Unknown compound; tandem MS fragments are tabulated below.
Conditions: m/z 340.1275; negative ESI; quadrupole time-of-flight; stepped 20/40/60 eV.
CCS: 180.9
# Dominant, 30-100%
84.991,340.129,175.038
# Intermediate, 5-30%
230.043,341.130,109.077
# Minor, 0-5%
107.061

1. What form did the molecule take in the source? [M-H]-
2. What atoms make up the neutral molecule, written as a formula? C16H18F3N3O2
3. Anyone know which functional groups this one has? nitrile, urea, benzene ring, piperidine, trifluoromethyl
4. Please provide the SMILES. N#CC1CCN(C(=O)NCCc2ccc(OC(F)(F)F)cc2)CC1
